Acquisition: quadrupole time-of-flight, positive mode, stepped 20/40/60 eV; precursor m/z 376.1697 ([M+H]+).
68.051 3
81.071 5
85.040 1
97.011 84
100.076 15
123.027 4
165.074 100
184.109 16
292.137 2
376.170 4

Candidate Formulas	C19H25N3O3S (+2.0 ppm), C16H23F6NO2 (-2.3 ppm), C11H26FN5O6S (+9.7 ppm); 81 CHNOPSFCl formulas within 10 ppm
Formula	C19H25N3O3S
Fragments	184.109 C8H14N3O2+; 165.074 C10H13S+; 97.011 C5H5S+
Smiles	COC1CC(c2nnc(C)o2)N(C(=O)C2(c3cccs3)CCCCC2)C1
Name	2-[(2R,4S)-4-methoxy-1-[1-(thiophen-2-yl)cyclohexanecarbonyl]pyrrolidin-2-yl]-5-methyl-1,3,4-oxadiazole
